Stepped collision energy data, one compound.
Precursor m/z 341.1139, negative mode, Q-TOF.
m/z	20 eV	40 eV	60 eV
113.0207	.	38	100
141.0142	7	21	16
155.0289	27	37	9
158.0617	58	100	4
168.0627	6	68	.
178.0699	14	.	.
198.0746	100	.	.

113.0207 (C6H3F2-) becomes the base peak at high energy, while 198.0746 (C10H10F2NO-) holds that role at low energy.
ADDUCT: [M-H]-
FRAGMENTS: 198.0746 C10H10F2NO-, 168.0627 C9H8F2N-, 158.0617 C10H8NO-, 155.0289 C6H7N2OS-, 113.0207 C6H3F2-
FORMULA: C16H20F2N2O2S
SMILES: O=C(NC1CCSCC1)N1CCOC(c2ccc(F)c(F)c2)C1
